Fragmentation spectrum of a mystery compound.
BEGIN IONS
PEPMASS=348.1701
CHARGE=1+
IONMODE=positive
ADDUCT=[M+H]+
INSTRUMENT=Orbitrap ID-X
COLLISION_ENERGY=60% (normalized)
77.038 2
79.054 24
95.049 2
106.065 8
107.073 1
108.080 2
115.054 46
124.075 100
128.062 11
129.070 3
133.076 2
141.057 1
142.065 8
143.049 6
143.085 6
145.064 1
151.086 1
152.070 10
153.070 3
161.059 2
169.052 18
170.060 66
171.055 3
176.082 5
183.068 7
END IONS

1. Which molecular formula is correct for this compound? C21H21N3O2
2. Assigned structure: CCOc1ccc2ccccc2c1C=NNC(=O)c1ccc(CC)cn1
